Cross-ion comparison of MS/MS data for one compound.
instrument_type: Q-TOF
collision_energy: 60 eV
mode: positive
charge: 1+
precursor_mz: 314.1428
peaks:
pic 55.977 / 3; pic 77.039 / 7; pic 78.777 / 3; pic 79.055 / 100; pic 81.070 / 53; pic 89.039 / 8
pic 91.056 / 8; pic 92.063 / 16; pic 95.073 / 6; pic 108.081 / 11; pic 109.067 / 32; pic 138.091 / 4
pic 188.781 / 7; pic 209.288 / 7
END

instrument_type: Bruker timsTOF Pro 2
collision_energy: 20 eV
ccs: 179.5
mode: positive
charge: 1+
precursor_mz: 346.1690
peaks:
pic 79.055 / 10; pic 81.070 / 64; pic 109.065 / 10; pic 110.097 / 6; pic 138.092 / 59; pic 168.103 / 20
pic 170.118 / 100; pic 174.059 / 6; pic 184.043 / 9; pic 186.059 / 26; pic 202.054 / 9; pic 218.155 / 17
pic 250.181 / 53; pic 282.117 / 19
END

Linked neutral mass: 345.1617 from 314.1428 as [M+H-CH3OH]+; 345.1617 from 346.1690 as [M+H]+
So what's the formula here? C16H27NO5S. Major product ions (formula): from the [M+H]+ precursor, 186.059 C8H12NO2S+, 170.118 C9H16NO2+, 168.103 C9H14NO2+, 138.092 C8H12NO+, 81.070 C6H9+. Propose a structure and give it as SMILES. COC(=O)C1CC12CCN(S(=O)(=O)CC(OC)C1CCC1)CC2.
